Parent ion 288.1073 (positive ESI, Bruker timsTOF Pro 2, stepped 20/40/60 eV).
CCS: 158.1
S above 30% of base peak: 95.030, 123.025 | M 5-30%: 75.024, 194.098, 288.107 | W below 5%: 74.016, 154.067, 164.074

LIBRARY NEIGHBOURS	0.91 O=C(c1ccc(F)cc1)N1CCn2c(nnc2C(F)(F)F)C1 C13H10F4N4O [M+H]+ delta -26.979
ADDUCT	[M+H]+
CANDIDATE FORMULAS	C13H18FNO3S (+3.1 ppm), C9H17F3N3O2P (-3.6 ppm), C12H21Cl2F2N (-6.6 ppm), C7H19Cl2N7O (-9.7 ppm); 28 CHNOPSFCl formulas within 10 ppm
FORMULA	C13H18FNO3S
FRAGMENTS	194.098 C11H13FNO+; 123.025 C7H4FO+; 95.030 C6H4F+
SMILES	CCS(=O)(=O)CC(C)N(C)C(=O)c1cccc(F)c1
